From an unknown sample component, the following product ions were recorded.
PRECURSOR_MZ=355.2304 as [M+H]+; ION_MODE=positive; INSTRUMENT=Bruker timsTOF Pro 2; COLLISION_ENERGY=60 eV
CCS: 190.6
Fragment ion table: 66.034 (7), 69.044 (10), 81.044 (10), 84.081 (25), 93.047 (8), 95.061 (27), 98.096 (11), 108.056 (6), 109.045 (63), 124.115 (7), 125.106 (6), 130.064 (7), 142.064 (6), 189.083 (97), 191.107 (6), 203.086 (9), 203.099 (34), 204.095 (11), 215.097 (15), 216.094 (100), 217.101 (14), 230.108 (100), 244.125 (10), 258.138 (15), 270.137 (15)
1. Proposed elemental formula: C21H27FN4
2. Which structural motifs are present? tertiary amine; aniline nitrogen; benzene ring; pyrimidine; aryl fluoride
3. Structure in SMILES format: CC1CN(c2ccnc(Cc3ccc(F)cc3)n2)CCN(C2CCC2)C1
